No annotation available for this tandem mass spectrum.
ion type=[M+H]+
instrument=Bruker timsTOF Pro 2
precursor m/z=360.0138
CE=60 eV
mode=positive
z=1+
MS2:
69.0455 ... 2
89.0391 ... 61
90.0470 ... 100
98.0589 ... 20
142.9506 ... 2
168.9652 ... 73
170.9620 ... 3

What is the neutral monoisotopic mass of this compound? 359.0052. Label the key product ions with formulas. 168.9652 C7H6Br+; 90.0470 C7H6+; 89.0391 C7H5+. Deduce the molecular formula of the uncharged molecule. C11H14BrN5O2S. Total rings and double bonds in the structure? 7. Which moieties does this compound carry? sulfonamide; benzene ring; aryl bromide. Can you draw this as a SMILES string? Cc1ccc(Br)cc1S(=O)(=O)N(C)Cc1nnn(C)n1. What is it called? 5-bromo-N,2-dimethyl-N-[(2-methyl-2H-1,2,3,4-tetrazol-5-yl)methyl]benzene-1-sulfonamide.
